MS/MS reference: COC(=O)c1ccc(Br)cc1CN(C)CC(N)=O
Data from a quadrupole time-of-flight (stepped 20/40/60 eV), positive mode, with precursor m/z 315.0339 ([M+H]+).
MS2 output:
mz int
89.0391 12
90.0468 24
118.0417 8
133.0529 3
146.0608 3
147.0683 7
168.9653 64
193.9608 3
196.9605 56
211.9711 18
225.9868 45
226.9708 100
240.0025 3
270.0129 39
283.0082 74
315.0344 32
CCS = 160.7
